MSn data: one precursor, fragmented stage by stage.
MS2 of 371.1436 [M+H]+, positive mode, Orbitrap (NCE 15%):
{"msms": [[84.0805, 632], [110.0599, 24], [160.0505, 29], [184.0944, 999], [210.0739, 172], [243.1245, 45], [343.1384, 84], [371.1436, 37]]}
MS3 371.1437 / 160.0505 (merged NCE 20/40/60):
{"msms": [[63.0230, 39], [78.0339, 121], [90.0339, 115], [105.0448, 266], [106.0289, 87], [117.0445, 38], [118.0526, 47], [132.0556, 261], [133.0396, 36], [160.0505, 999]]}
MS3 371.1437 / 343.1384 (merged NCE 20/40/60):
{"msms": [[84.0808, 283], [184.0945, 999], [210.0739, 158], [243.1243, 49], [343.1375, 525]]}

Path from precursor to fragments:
C15H18F3N6O2+, minus N2 gives C15H18F3N4O2+
1. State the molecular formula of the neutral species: C15H17F3N6O2
2. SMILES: n1nncn1-c1ccc(NC(=O)N2CCCC(OCC(F)(F)F)C2)cc1
3. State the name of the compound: N-[4-(1H-1,2,3,4-tetrazol-1-yl)phenyl]-3-(2,2,2-trifluoroethoxy)piperidine-1-carboxamide
